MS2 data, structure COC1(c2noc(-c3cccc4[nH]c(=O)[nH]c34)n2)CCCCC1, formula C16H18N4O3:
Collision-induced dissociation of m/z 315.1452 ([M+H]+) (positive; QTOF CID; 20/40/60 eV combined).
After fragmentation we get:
#Mass | height
71.049 | 0.02
78.034 | 0.02
79.054 | 0.11
81.070 | 0.44
105.045 | 0.31
113.097 | 1.00
123.092 | 0.08
133.040 | 0.15
155.118 | 0.05
161.035 | 0.70
203.057 | 0.04
266.093 | 0.03
283.120 | 0.33
315.145 | 0.02
